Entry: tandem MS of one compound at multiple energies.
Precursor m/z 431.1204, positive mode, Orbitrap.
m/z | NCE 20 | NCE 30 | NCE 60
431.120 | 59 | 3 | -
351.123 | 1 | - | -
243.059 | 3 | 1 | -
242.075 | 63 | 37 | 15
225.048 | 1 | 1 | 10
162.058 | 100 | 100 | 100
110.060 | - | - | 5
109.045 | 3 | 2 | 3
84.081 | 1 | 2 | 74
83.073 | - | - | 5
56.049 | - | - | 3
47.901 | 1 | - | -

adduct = [M+H]+
fragments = 242.075 C13H12N3S+, 225.048 C13H9N2S+, 162.058 C6H12NO2S+, 84.081 C5H10N+
formula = C20H22N4O3S2
smiles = CS(=O)(=O)N1CCCCC1C(=O)N(Cc1ccccn1)c1nc2ccccc2s1
